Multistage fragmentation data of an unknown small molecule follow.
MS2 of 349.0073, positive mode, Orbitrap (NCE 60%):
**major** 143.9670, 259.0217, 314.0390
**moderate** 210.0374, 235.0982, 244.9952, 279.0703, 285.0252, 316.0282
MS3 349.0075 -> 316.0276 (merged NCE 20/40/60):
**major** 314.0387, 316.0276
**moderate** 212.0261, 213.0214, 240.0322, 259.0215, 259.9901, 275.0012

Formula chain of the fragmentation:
C15H11Cl2N4S+ -(HS)-> C15H10Cl2N4+
1. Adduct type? [M+H]+
2. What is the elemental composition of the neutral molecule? C15H10Cl2N4S
3. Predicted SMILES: Cc1nnc2n1-c1sc(Cl)cc1C(c1ccccc1Cl)=NC2
